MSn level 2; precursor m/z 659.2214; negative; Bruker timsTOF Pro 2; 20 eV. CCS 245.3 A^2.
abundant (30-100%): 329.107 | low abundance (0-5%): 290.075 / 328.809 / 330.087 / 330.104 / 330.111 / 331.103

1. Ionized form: [2M-H]-
2. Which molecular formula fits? C15H20ClFN2O3
